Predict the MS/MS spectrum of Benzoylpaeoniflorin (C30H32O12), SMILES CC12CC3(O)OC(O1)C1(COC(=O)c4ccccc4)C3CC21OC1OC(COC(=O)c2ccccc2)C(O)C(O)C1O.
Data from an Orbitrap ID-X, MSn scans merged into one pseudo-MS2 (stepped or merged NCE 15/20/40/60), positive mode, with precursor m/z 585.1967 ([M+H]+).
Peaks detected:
strong, >30%: 51.0230 [C4H3+] 77.0385 [C6H5+] 105.0334 [C7H5O+] 197.0811 [C10H13O4+] 319.1179 [C17H19O6+]
medium, 5-30%: 105.0698 [C8H9+] 151.0754 [C9H11O2+] 267.0865 [C13H15O6+]
